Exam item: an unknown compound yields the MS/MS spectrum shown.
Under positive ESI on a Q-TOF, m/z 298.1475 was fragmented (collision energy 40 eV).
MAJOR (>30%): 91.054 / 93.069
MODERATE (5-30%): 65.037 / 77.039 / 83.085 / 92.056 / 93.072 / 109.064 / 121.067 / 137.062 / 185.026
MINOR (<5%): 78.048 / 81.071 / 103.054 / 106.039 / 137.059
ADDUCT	[M+H]+
NEUTRAL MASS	297.1399
FORMULA	C15H23NO3S
RDBE	5
SMILES	COc1ccc(C)cc1S(=O)(=O)N(C)C1CCCCC1
